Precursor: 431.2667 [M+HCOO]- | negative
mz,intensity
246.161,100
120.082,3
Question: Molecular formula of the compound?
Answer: C22H34N4O2
Question: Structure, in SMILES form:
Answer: Cc1cccc(NC(=O)CN2CCN(C(=O)NC3CCC(C)CC3)CC2)c1C
Question: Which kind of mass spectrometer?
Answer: Bruker timsTOF Pro 2
Question: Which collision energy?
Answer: 40 eV
Question: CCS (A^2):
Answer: 293.3
